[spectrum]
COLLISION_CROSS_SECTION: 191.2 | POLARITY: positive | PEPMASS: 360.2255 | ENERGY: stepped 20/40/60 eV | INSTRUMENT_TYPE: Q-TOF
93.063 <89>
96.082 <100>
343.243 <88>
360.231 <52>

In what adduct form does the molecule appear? [M+Na]+
Formulas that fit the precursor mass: C16H33F2N3S (-0.1 ppm), C18H31N3O3 (-0.8 ppm), C11H31N9OS (-2.8 ppm), C17H36ClNO3 (-6.2 ppm); 16 CHNOPSFCl formulas within 10 ppm
Write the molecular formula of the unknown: C18H31N3O3
Top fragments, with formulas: 96.082 C6H10N+
Key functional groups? amide; alcohol; urea; piperidine; pyrrolidine
Putative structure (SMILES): O=C(CC1CCN(C(=O)NC2CCC(O)CC2)CC1)N1CCCC1
